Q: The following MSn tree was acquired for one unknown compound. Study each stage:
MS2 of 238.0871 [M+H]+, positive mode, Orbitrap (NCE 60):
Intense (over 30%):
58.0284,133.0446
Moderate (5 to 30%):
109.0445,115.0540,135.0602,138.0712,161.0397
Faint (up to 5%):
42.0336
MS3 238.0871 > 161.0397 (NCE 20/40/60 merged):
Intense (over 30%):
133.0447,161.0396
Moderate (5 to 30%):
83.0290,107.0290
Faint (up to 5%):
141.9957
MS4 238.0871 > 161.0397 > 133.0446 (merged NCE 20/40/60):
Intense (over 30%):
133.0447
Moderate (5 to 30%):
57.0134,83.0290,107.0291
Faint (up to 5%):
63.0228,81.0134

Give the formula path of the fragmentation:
C12H13FNO3+ -(C2H7NO2)-> C10H6FO+ -(CO)-> C9H6F+
1. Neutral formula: C12H12FNO3
2. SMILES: CN1C(=O)CC(C(=O)O)C1c1ccc(F)cc1
